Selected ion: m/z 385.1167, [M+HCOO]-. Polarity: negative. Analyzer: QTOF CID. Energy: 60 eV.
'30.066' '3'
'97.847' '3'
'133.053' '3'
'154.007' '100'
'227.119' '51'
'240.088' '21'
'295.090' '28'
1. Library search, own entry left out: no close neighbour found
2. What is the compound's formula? C16H21ClN2O4
3. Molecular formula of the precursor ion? C17H22ClN2O6-
4. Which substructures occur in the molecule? amide, lactam, alcohol, methoxy, benzene ring, aryl chloride
5. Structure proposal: COc1ccc(CNC(=O)CN2CCCCC(O)C2=O)cc1Cl
